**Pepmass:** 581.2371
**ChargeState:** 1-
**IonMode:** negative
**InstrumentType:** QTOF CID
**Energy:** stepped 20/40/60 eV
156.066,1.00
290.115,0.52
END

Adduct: [2M-H]-
Formula: C14H17N3O4
Precursor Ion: C28H33N6O8-
Name: rac-(3aR,6aR)-5-[(3-methylpyridin-4-yl)carbamoyl]-hexahydro-1H-furo[3,4-c]pyrrole-3a-carboxylic acid
Smiles: Cc1cnccc1NC(=O)N1CC2COCC2(C(=O)O)C1
